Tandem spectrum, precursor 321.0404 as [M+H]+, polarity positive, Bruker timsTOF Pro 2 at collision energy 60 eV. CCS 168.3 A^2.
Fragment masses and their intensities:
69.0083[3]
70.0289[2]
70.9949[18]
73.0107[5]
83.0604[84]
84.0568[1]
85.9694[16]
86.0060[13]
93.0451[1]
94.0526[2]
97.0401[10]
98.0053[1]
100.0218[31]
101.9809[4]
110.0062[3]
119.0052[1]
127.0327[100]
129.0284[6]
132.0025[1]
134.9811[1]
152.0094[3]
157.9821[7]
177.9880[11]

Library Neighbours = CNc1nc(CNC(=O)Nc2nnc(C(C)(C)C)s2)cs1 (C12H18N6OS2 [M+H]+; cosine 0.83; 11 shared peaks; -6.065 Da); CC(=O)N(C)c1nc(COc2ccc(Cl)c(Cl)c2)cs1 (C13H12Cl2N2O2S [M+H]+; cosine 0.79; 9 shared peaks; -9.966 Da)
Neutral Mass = 320.0326
Formula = C9H10F2N6OS2
Smiles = CNc1nc(CNC(=O)Nc2nnc(C(F)F)s2)cs1
Name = 1-[5-(difluoromethyl)-1,3,4-thiadiazol-2-yl]-3-{[2-(methylamino)-1,3-thiazol-4-yl]methyl}urea
